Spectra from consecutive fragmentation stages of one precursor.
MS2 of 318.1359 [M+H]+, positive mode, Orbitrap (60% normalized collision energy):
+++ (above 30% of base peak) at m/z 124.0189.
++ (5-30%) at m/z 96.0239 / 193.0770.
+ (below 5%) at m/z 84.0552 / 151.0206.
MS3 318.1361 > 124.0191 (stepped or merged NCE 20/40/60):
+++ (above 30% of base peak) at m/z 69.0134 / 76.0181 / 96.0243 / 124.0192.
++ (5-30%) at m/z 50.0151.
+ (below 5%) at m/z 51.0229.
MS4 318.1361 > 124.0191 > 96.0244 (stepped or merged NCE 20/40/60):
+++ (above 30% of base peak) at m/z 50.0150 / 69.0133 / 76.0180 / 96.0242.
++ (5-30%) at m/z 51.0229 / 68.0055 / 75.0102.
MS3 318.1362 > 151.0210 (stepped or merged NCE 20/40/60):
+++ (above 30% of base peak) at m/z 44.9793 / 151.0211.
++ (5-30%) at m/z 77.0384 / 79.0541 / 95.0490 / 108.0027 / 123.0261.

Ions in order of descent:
C15H17FN5O2+ -(C9H14N4O)-> C6H3FNO+ -(CO)-> C5H3FN+
{"formula": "C15H16FN5O2", "name": "N-{1-[1-(3-fluoropyridine-4-carbonyl)pyrrolidin-3-yl]-1H-pyrazol-4-yl}acetamide", "smiles": "CC(=O)Nc1cnn(C2CCN(C(=O)c3ccncc3F)C2)c1"}
